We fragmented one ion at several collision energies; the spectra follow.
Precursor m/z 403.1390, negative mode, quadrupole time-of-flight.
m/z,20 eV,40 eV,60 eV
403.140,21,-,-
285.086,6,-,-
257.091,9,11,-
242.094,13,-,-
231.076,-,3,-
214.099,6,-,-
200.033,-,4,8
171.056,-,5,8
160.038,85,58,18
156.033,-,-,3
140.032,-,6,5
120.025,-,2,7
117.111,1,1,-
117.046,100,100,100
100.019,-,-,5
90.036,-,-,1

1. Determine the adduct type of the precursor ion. [M-H]-
2. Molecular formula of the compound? C20H19F3N4O2
3. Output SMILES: CC(C(=O)Nc1ccccc1C#N)N(C)CC(=O)Nc1ccccc1C(F)(F)F
